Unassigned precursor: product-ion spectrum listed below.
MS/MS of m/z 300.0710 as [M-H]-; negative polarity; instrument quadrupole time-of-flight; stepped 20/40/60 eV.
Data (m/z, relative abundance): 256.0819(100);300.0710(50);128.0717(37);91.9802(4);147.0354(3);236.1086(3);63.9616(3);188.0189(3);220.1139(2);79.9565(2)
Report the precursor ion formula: C13H15FNO4S-. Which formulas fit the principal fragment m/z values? 256.0819 C12H15FNO2S-; 147.0354 C5H9NO2S-; 128.0717 C6H10NO2-; 91.9802 CH2NO2S-. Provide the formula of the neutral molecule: C13H16FNO4S. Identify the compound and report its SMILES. O=C(O)C1CCCN(S(=O)(=O)Cc2cccc(F)c2)C1.
